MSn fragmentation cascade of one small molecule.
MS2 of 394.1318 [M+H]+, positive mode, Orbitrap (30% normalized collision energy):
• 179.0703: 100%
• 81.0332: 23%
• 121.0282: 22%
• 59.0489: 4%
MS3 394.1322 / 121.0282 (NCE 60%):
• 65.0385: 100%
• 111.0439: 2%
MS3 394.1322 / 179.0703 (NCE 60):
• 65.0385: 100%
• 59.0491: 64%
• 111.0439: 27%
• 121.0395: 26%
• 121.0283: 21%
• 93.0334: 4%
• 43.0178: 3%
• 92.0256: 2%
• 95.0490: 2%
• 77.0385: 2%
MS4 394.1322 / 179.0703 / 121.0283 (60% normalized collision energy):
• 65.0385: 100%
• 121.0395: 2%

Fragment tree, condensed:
C19H24NO6S+, minus C12H19NO4S gives C7H5O2+
C19H24NO6S+, minus C9H13NO3S gives C10H11O3+, minus C3H6O gives C7H5O2+
{"formula": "C19H23NO6S", "smiles": "COCCOc1ccc(C(=O)N2CCC(S(=O)(=O)Cc3ccco3)C2)cc1"}
